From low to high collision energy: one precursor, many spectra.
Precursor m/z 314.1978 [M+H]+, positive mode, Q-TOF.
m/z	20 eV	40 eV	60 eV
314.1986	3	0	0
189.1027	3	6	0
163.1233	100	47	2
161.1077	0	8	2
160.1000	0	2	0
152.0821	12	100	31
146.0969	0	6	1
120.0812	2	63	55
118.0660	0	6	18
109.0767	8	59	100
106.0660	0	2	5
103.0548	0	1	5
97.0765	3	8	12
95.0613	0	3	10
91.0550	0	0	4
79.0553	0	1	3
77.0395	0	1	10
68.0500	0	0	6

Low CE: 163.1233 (C10H15N2+) most intense. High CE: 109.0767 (C6H9N2+) most intense.
fragments: 163.1233 C10H15N2+; 152.0821 C7H10N3O+; 120.0812 C8H10N+; 118.0660 C8H8N+; 109.0767 C6H9N2+; 97.0765 C5H9N2+; 77.0395 C6H5+
formula: C17H23N5O
name: N-[(1,3-dimethyl-1H-pyrazol-5-yl)methyl]-4-phenylpiperazine-1-carboxamide
smiles: Cc1cc(CNC(=O)N2CCN(c3ccccc3)CC2)n(C)n1
